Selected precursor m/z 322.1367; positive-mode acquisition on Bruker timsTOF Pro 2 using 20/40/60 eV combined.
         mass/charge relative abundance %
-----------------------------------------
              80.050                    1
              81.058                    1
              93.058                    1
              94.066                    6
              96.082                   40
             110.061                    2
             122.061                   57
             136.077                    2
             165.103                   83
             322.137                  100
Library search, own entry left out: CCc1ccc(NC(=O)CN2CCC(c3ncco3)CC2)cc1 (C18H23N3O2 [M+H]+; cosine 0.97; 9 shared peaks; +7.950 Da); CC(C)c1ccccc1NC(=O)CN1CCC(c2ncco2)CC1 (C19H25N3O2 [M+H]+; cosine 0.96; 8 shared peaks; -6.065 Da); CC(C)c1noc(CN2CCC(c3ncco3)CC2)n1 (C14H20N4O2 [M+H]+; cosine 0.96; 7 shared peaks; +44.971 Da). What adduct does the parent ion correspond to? [M+H]+. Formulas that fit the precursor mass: C16H17F2N3O2 (+1.7 ppm), C10H20ClN7O3 (-6.8 ppm), C11H23F3NO4P (-7.0 ppm); 42 CHNOPSFCl formulas within 10 ppm. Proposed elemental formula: C16H17F2N3O2. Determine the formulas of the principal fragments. 96.082 C6H10N+. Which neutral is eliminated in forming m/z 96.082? C10H8F2N2O2. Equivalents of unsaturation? 9. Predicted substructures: amide, tertiary amine, benzene ring, piperidine, aryl fluoride. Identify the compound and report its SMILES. O=C(CN1CCC(c2ncco2)CC1)Nc1cc(F)cc(F)c1.
